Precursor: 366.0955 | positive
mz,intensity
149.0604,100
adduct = [M+H]+
candidate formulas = C16H19N3O3S2 (+3.9 ppm), C11H20ClN7OS2 (+6.3 ppm), C10H22Cl2FN5O2S (+7.4 ppm), C16H13F6NO2 (+8.7 ppm); 118 CHNOPSFCl formulas within 10 ppm
formula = C16H19N3O3S2
fragments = 149.0604 C9H9O2+
smiles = CCN(Cc1ccc2c(c1)OCCO2)C(=O)CSc1nnc(C)s1
instrument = Bruker timsTOF Pro 2
collision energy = 20 eV
ccs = 183.4
